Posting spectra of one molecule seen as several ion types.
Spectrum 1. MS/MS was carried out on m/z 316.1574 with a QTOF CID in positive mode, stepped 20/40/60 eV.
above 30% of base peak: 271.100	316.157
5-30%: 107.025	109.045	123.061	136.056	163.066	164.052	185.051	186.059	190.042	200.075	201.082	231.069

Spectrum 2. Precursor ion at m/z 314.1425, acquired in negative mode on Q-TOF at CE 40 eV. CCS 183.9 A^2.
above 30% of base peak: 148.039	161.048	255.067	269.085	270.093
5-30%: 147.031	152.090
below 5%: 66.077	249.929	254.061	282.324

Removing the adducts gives 315.1501 from 316.1574 as [M+H]+, 315.1498 from 314.1425 as [M-H]-.
FORMULA	C16H18FN5O
FRAGMENTS	from the [M-H]- precursor, 270.093 C14H11FN4O-; 269.085 C14H10FN4O-; 161.048 C7H5N4O-; 152.090 C9H11FN-; 148.039 C6H4N4O-
SMILES	Cc1noc2ncnc(NCc3ccc(F)c(CN(C)C)c3)c12
